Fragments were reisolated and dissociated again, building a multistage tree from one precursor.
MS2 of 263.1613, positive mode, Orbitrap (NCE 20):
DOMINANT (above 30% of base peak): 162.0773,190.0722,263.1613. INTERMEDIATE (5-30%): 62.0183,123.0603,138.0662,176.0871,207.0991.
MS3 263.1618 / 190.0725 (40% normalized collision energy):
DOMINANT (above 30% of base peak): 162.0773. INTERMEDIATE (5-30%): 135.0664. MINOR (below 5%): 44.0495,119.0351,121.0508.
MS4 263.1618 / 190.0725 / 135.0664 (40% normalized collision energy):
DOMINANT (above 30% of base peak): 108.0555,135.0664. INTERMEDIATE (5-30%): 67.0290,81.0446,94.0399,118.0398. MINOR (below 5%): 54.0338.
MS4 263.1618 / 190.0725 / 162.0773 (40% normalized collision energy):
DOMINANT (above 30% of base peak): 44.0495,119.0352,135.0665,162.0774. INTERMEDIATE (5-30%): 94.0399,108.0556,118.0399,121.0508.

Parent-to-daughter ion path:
C12H19N6O+, minus C4H11N gives C8H8N5O+, minus C2HNO gives C6H7N4+
C12H19N6O+, minus C4H11N gives C8H8N5O+, minus CO gives C7H8N5+
Adduct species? [M+H]+
Neutral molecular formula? C12H18N6O
Can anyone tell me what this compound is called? N-tert-butyl-2-[(7H-purin-6-yl)amino]propanamide
Structure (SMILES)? CC(Nc1ncnc2nc[nH]c12)C(=O)NC(C)(C)C
